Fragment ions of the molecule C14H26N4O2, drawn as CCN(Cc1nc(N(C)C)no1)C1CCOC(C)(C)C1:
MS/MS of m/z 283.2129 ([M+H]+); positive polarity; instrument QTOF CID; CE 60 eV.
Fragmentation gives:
|| m/z (Th) || Relative intensity % || ion ||
|| 83.0859 || 40 || C6H11+ ||
|| 84.0810 || 76 || C5H10N+ ||
|| 85.0661 || 30 || C5H9O+ ||
|| 86.0699 || 35 || C3H8N3+ ||
|| 86.0975 || 36 || C5H12N+ ||
|| 114.0924 || 100 || C6H12NO+ ||
|| 126.1278 || 25 || C8H16N+ ||
CCS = 170.2
